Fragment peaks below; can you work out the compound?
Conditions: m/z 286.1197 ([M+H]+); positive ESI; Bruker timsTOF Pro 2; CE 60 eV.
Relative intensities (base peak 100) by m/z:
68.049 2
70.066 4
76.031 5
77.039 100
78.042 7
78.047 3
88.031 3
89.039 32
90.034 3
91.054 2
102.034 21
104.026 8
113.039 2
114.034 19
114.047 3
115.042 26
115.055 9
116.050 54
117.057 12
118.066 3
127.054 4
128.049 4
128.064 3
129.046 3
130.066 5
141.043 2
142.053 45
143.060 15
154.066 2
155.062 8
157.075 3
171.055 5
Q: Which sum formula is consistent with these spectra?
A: C15H15N3O3
Q: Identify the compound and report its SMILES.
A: CN(C(=O)c1cc(C(=O)O)nn1-c1ccccc1)C1CC1
